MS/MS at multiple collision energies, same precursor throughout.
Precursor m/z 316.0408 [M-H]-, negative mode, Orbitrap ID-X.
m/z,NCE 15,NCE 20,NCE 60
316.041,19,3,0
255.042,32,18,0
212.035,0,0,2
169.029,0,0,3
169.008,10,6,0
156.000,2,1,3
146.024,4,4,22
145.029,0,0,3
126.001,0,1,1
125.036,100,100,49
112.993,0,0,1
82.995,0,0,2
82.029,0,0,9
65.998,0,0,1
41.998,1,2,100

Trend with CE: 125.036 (C5H5N2O2-) dominant early, 41.998 (CNO-) dominant late.
Question: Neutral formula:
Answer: C14H11N3O4S
Question: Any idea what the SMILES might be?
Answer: O=C1c2ccccc2C(=O)N1CSCc1cc(=O)[nH]c(=O)[nH]1
